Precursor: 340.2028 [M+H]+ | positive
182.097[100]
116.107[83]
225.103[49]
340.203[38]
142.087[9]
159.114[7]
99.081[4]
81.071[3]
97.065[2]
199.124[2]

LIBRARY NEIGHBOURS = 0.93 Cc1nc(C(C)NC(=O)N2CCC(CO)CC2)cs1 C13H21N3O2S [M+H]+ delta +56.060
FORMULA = C20H25N3O2
PRECURSOR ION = C20H26N3O2+
GROUPS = urea; benzene ring; pyridine
SMILES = c1cncc(-c2ccc(C(C)NC(=O)NCCC3CCCO3)cc2)c1
INSTRUMENT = Bruker timsTOF Pro 2
COLLISION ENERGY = 20 eV
CCS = 198.5
